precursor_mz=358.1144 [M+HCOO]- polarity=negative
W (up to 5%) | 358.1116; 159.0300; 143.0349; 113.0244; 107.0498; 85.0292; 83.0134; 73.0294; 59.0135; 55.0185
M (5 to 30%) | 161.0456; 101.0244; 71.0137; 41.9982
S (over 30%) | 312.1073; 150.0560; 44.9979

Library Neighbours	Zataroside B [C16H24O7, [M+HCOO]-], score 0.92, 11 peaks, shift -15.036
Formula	C14H19NO7
Fragments	161.0456 C6H9O5-; 150.0560 C8H8NO2-; 101.0244 C4H5O3-; 85.0292 C4H5O2-; 71.0137 C3H3O2-; 59.0135 C2H3O2-; 44.9979 CHO2-; 41.9982 CNO-
Class	Lipids and lipid-like molecules > Fatty Acyls > Fatty acyl glycosides
Groups	amide, alcohol, glycoside, benzene ring
Smiles	NC(=O)C(OC1OC(CO)C(O)C(O)C1O)c1ccccc1
Instrument	Orbitrap ID-X
Collision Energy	NCE 15/20/60 merged
